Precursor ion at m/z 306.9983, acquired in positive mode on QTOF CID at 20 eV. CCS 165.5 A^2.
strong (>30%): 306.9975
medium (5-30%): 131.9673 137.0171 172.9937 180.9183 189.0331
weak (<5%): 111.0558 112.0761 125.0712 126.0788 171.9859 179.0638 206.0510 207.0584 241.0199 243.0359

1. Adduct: [M+H]+
2. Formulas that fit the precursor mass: C10H11ClN2O3S2 (+3.5 ppm), C8H13ClFO5PS (+5.3 ppm), C9H10ClF3O4S (-9.9 ppm); 84 CHNOPSFCl formulas within 10 ppm
3. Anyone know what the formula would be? C10H11ClN2O3S2
4. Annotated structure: CC(C)c1cc(NS(=O)(=O)c2ccc(Cl)s2)no1
